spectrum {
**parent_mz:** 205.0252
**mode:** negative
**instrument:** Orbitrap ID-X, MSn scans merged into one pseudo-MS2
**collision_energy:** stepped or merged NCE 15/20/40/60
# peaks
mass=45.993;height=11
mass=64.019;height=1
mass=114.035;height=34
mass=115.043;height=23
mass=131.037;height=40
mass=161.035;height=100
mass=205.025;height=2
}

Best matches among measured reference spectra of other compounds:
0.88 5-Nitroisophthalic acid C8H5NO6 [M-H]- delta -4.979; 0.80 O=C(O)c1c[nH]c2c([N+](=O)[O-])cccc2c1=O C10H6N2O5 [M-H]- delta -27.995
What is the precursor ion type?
[M-H]-
Candidate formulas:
C9H6N2O4 (-1.4 ppm), C6H10ClF3O2 (+1.6 ppm), C9H12ClFS (-3.6 ppm); 5 CHNOPSFCl formulas within 5 ppm
Formula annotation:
C9H6N2O4
Peak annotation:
161.035 C8H5N2O2-; 131.037 C8H5NO-; 114.035 C8H4N-
Is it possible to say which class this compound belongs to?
Indolecarboxylic acids and derivatives
What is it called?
7-Nitroindole-2-carboxylic acid
Structure, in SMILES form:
O=C(O)c1cc2cccc([N+](=O)[O-])c2[nH]1
